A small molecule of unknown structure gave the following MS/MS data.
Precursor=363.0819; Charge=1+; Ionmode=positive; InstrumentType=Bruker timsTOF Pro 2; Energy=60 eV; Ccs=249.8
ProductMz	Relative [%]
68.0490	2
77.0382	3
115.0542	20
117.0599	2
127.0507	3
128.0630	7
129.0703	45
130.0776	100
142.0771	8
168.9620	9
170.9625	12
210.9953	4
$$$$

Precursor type [M+H]+; M(neutral) = 363.0819 - 1.0073 = 362.0746 Da.
The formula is C16H19BrN4O (+1.1 ppm, RDBE 9).
Consistent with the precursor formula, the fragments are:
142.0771 C11H10+, loss of C5H10BrN4O
130.0776 C10H10+, loss of C6H10BrN4O
129.0703 C10H9+, loss of C6H11BrN4O
128.0630 C10H8+, loss of C6H12BrN4O
115.0542 C9H7+, loss of C7H13BrN4O
With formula C16H19BrN4O, the structure that explains the spectrum is Brc1cccc(C2CCCN2Cc2nnc3n2CCOC3)c1.
